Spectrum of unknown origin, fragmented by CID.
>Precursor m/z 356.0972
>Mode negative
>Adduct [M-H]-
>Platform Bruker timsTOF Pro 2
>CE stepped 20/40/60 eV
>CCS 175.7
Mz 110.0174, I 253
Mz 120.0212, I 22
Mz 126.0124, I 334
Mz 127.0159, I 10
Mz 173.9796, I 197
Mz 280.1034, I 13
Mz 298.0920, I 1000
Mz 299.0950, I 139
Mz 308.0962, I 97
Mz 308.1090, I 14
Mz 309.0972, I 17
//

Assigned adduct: [M-H]-. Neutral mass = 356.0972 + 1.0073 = 357.1045 Da.
Taking C16H20FNO5S from the 97 candidates at 10 ppm (-0.4 ppm error, RDBE 7).
The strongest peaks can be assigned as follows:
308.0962 C15H18NO4S-, loss of CHFO
298.0920 C14H17FNO3S-, loss of C2H2O2
110.0174 C6H3FO-, loss of C10H16NO4S
Explained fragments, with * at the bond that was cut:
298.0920 *Oc1ccc(S(=O)(=O)N2CCCC(C3CC3)C2)cc1F
110.0174 *Oc1ccc(*)cc1F
So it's O=C(O)COc1ccc(S(=O)(=O)N2CCCC(C3CC3)C2)cc1F, which fits C16H20FNO5S.
